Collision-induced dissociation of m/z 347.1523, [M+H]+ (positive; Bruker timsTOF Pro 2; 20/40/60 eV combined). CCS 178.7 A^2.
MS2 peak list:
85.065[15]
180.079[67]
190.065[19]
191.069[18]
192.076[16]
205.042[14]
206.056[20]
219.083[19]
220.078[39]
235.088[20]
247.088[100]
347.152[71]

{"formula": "C17H19FN4O3", "smiles": "CC1CN(C(=O)c2cn(CC3(C)COC3)nn2)c2cccc(F)c2O1"}
